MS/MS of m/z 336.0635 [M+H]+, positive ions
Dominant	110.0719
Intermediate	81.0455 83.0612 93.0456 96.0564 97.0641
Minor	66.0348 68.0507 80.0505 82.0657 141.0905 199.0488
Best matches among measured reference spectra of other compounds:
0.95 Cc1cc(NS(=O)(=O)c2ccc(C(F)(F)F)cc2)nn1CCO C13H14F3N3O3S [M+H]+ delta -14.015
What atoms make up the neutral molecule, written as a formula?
C12H12F3N3O3S
Major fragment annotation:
83.0612 C4H7N2+
Best-matching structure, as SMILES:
Cc1cc(NS(=O)(=O)c2cc(F)c(F)c(F)c2)nn1CCO
Which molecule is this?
3,4,5-trifluoro-N-[1-(2-hydroxyethyl)-5-methyl-1H-pyrazol-3-yl]benzene-1-sulfonamide
Which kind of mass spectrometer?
Bruker timsTOF Pro 2
Collision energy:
60 eV
CCS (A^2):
170.4
